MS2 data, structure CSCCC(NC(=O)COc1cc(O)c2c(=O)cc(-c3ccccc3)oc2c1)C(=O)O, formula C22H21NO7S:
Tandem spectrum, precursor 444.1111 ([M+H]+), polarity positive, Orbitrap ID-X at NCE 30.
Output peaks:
255.065 100
350.102 95
295.060 48
190.053 41
267.065 40
444.111 24
61.010 23
98.060 13
